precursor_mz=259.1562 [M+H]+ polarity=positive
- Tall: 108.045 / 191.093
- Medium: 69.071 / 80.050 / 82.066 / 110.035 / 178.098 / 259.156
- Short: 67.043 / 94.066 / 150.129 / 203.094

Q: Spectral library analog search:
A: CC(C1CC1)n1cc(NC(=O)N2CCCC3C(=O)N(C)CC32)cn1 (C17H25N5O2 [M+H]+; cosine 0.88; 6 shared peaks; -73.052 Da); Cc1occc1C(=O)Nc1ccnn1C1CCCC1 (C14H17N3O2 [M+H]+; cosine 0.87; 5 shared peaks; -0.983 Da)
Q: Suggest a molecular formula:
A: C14H18N4O
Q: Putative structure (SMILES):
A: CC(C1CC1)n1cc(NC(=O)c2cccn2C)cn1
Q: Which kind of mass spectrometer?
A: Bruker timsTOF Pro 2
Q: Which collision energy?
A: 20/40/60 eV combined
